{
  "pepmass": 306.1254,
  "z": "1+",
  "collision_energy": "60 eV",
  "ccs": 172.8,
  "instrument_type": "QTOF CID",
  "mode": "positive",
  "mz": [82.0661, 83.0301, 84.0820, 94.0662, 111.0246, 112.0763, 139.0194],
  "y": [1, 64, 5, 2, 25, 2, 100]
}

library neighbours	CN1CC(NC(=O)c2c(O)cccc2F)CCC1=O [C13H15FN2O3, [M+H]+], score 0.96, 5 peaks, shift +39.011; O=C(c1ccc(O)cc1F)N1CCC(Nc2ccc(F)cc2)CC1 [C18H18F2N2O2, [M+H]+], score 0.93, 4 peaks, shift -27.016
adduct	[M+H]+
neutral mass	305.1176
formula	C15H16FN3O3
precursor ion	C15H17FN3O3+
fragments	139.0194 C7H4FO2+; 111.0246 C6H4FO+; 84.0820 C5H10N+; 83.0301 C5H4F+
rdbe	9
smiles	Cc1noc(C2CCN(C(=O)c3ccc(O)cc3F)CC2)n1
